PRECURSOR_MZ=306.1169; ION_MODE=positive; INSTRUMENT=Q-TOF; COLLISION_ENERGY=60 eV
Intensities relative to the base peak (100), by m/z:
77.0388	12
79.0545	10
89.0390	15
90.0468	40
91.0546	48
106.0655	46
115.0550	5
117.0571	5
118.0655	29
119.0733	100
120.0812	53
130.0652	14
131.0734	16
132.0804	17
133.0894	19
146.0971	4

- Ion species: [M+H]+
- What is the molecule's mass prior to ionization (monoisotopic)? 305.1086
- Report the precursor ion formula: C16H20NO3S+
- For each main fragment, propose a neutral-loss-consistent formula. 120.0812 C8H10N+; 119.0733 C8H9N+; 106.0655 C7H8N+; 91.0546 C7H7+; 90.0468 C7H6+
- Deduce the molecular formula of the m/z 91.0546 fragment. C7H7+
- Going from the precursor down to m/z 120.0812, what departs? C8H10O3S
- What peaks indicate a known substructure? 91.0546 = benzyl/tropylium; 77.0388 = phenyl
- Formula: C16H19NO3S
- Unsaturation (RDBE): 8
- List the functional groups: alcohol, aniline nitrogen, benzene ring
- Deduced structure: O=S(=O)(Cc1cccc(NCCCO)c1)c1ccccc1
